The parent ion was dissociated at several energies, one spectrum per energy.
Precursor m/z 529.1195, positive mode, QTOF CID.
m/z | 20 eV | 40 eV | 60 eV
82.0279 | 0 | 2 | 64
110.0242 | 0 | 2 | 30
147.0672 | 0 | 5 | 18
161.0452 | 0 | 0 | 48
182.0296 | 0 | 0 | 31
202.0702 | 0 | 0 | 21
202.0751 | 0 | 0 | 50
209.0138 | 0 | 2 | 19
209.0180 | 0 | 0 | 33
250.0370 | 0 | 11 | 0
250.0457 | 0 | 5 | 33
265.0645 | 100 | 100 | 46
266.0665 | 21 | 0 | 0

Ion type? [2M+H]+. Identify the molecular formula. C12H12N2O3S. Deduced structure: Cc1cc(C(=O)Nc2cccc(S(C)=O)c2)on1. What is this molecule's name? N-(3-methanesulfinylphenyl)-3-methyl-1,2-oxazole-5-carboxamide.
